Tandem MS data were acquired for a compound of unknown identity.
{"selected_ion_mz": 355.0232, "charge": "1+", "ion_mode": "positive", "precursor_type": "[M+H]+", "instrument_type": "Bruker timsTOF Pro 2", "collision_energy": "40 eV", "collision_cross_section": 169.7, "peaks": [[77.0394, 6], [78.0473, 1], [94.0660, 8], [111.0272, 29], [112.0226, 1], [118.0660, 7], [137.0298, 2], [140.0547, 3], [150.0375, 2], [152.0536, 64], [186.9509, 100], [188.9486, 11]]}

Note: [M+H]+ assumed; M = 355.0232 - 1.0073 = 354.0159 Da.
Allowing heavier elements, C13H15BrN4OS fits at +2.6 ppm (RDBE 8).
Fragment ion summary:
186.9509 C5H4BrN2O+, loss of C8H12N2S
152.0536 C8H10NS+, loss of C5H6BrN3O
140.0547 C7H10NS+, loss of C6H6BrN3O
111.0272 C6H7S+, loss of C7H9BrN4O
Fragments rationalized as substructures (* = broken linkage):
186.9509 *C(=O)c1nn(C)cc1Br
152.0536 *CCCC(*)c1csc(C)n1
140.0547 *CCC(*)c1csc(C)n1
Note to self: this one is Cc1nc(C2CCCN2C(=O)c2nn(C)cc2Br)cs1, C13H15BrN4OS.
Chiral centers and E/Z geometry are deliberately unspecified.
